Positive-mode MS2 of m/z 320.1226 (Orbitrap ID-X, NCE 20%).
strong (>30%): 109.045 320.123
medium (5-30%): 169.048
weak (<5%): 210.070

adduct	[M+H]+
neutral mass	319.1155
precursor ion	C16H19FN3OS+
formula	C16H18FN3OS
rdbe	9
smiles	Cc1cc(=O)n(Cc2cccc(F)c2)c(N2CCSCC2)n1
